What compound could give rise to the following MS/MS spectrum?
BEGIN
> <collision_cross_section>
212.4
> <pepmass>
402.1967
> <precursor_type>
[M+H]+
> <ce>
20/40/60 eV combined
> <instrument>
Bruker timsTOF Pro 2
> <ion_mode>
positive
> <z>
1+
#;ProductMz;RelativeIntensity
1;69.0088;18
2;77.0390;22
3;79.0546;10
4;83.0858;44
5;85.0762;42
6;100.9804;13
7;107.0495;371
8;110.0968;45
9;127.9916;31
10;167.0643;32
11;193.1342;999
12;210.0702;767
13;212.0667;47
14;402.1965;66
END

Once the [M+H]+ adduct is accounted for, M = 402.1967 - 1.0073 = 401.1894 Da.
Of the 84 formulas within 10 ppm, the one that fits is C20H27N5O2S (+2.2 ppm, RDBE 10).
Main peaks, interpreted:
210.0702 C9H12N3OS+, loss of C11H16N2O
193.1342 C11H17N2O+, loss of C9H11N3OS
110.0968 C7H12N+, loss of C13H16N4O2S
107.0495 C7H7O+, loss of C13H21N5OS
83.0858 C6H11+, loss of C14H17N5O2S
Fragment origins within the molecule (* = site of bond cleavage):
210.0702 *C(=O)Nc1nnc(C2CCCCC2)s1
193.1342 *N1CCN(Cc2cccc(O)c2)CC1
107.0495 *Cc1cccc(O)c1
83.0858 *C1CCCCC1
Candidate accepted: O=C(Nc1nnc(C2CCCCC2)s1)N1CCN(Cc2cccc(O)c2)CC1, C20H27N5O2S.
